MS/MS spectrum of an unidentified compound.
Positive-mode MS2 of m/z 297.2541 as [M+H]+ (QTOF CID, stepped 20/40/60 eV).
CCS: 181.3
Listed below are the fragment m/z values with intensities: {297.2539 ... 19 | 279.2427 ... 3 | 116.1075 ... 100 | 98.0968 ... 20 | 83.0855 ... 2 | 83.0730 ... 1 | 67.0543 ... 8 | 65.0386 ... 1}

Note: [M+H]+ assumed; M = 297.2541 - 1.0073 = 296.2468 Da.
The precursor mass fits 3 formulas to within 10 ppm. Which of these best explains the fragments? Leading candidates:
C17H32N2O2 +1.5 ppm, 100%
C10H29FN8O +6.7 ppm, 76%
C15H31F3N2 +9.8 ppm, 0%
Fragment-based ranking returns C17H32N2O2; error = +1.5 ppm, RDBE = 3.
Formulas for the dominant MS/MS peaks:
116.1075 C6H14NO+, loss of C11H19NO
98.0968 C6H12N+, loss of C11H21NO2
67.0543 C5H7+, loss of C12H26N2O2
Final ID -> CC(CCC1CCCCC1)NC(=O)N(C)CC1CC(O)C1 | C17H32N2O2
